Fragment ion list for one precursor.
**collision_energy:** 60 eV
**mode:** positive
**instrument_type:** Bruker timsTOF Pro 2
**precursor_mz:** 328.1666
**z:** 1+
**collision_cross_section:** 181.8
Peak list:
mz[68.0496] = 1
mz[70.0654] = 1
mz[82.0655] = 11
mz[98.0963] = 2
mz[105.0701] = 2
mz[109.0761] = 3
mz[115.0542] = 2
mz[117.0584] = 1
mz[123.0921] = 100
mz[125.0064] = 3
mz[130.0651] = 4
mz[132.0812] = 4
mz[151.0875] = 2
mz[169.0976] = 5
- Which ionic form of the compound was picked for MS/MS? [M+H]+
- Calculate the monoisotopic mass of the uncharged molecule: 327.1583
- What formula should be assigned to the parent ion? C18H22N3O3+
- Based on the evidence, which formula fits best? C18H21N3O3
- Annotation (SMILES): Cc1nn(C)c(C)c1CC(=O)N1Cc2ccccc2CC1C(=O)O
